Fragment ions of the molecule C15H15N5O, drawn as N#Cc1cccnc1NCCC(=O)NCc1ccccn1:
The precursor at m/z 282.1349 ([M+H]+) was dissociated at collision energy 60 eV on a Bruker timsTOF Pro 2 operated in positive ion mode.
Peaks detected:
132.0561 100 C7H6N3+
120.0558 20 C6H6N3+
109.0767 11 C6H9N2+
105.0452 85 C6H5N2+
103.0295 83 C6H3N2+
92.0498 93 C6H6N+
78.0342 47 C5H4N+
76.0187 13 C5H2N+
75.0104 4 C5HN+
65.0390 8
CCS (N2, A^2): 164.9
